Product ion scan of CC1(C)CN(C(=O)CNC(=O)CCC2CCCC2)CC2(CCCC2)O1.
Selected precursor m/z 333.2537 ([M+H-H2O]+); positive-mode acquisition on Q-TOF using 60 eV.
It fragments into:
70.065 5
72.081 26
77.038 21
79.054 100
81.070 35
84.080 6
91.054 13
96.081 14
97.101 8
105.070 5
107.085 28
152.143 32
CCS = 188.6
